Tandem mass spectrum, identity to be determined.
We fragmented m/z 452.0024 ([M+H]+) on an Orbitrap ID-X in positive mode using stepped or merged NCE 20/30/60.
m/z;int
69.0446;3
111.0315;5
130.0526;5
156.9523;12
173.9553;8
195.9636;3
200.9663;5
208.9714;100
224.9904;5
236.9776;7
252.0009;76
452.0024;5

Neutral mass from [M+H]+: 452.0024 - 1.0073 = 450.9951 Da.
Allowing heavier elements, C16H14BrN5O4S fits at +0.3 ppm (RDBE 12).
Peak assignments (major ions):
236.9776 C8H6BrN4+, loss of C8H9NO4S
195.9636 C7H5BrN2+, loss of C9H10N3O4S
Identification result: PIK-75 (C16H14BrN5O4S) with SMILES Cc1ccc([N+](=O)[O-])cc1S(=O)(=O)N(C)N=Cc1cnc2ccc(Br)cn12.
What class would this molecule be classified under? Benzenoids > Benzene and substituted derivatives > Benzenesulfonamides
